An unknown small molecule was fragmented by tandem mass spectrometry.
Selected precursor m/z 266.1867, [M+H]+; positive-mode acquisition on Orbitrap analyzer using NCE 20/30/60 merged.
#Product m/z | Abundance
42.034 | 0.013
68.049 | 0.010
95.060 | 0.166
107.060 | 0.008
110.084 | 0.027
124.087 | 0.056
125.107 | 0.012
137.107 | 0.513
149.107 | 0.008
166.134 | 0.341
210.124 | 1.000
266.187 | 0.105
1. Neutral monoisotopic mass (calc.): 265.1790
2. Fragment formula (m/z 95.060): C5H7N2+
3. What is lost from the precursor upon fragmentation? C4H8 (butene) to 210.124, C5H8O2 (C5H8O2 (Boc group as isobutene + CO2)) to 166.134
4. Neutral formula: C14H23N3O2
5. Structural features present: carbamate, pyrazole
6. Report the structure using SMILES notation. CC(C)c1n[nH]c2c1CN(C(=O)OC(C)(C)C)CC2
